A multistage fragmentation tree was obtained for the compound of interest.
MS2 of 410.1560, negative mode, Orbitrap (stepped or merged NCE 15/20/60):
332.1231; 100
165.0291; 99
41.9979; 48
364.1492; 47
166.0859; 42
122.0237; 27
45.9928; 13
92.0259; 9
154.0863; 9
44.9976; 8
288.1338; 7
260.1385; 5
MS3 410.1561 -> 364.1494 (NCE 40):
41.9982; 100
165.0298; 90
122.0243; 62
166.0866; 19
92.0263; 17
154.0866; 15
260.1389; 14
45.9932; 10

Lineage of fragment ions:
C18H24N3O8- -(CH2O2)-> C17H22N3O6-
{"adduct": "[M+HCOO]-", "formula": "C17H23N3O6", "smiles": "COC(=O)C(CC(C)C)NC(=O)CCNC(=O)c1ccc([N+](=O)[O-])cc1"}
